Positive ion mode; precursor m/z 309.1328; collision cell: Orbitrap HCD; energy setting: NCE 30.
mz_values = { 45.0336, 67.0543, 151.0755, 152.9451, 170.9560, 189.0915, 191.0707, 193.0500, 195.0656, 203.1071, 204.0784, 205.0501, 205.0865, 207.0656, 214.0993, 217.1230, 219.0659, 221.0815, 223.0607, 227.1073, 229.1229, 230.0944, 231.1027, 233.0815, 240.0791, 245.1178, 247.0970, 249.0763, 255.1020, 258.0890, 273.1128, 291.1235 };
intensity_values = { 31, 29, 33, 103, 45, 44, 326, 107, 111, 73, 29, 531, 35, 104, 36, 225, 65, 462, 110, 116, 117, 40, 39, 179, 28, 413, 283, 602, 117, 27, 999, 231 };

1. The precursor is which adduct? [M+H]+
2. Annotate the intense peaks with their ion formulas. 273.1128 C16H17O4+; 249.0763 C13H13O5+; 245.1178 C15H17O3+; 221.0815 C12H13O4+; 205.0501 C11H9O4+
3. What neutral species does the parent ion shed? H4O2 (two waters) to 273.1128
4. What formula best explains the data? C16H20O6
5. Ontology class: Phenylpropanoids and polyketides / Isocoumarins and derivatives
6. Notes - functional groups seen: alcohol; methoxy; benzene ring
7. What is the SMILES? COc1cc(OC)c2c(=O)oc(CC(O)CC(C)O)cc2c1
